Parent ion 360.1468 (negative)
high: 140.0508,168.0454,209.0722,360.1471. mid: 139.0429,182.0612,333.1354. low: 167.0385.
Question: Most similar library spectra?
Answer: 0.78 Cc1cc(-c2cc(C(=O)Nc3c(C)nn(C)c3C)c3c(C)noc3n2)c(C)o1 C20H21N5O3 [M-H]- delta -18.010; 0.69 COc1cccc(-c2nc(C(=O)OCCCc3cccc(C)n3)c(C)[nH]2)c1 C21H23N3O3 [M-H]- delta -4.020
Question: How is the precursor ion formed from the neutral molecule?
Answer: [M-H]-
Question: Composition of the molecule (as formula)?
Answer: C20H19N5O2
Question: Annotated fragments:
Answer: 209.0722 C13H9N2O-
Question: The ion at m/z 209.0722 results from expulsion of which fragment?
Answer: C7H9N3O
Question: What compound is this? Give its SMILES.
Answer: n1(CCCNC(=O)c2cc(-c3ccccc3)nc3onc(C)c23)cccn1
Question: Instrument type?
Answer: Bruker timsTOF Pro 2
Question: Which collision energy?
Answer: 20/40/60 eV combined
Question: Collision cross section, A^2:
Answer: 190.3
